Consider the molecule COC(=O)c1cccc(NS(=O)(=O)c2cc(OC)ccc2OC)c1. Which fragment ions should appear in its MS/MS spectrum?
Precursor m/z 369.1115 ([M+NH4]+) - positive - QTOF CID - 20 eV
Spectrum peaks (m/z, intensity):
strong (above 30% of base peak)	120.0452 [C7H6NO+], 137.0604 [C8H9O2+], 138.0679 [C8H10O2+], 201.0225 [C8H9O4S+], 320.0597 [C15H14NO5S+]
medium (5-30%)	109.0656 [C7H9O+], 151.0635 [C8H9NO2+], 153.0549, 214.0172 [C8H8NO4S+], 352.0855 [C16H18NO6S+]
weak (below 5%)	107.0489 [C7H7O+], 150.0567, 322.0502, 322.0586
